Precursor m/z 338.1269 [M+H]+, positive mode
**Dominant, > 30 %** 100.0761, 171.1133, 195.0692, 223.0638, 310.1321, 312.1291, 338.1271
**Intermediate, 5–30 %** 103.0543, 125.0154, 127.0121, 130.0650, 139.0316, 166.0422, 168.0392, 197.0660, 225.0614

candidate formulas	C16H20ClN3O3 (+0.9 ppm), C14H16FN5O4 (+2.9 ppm), C8H21ClFN5O6 (+9.4 ppm); 58 CHNOPSFCl formulas within 10 ppm
formula	C16H20ClN3O3
groups	amide; lactam; tertiary amine; benzene ring; piperazine; morpholine; aryl chloride
smiles	O=C1NCCN(CC(=O)N2CCOCC2)C1c1ccccc1Cl
instrument	Bruker timsTOF Pro 2
collision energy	20/40/60 eV combined
ccs	175.1
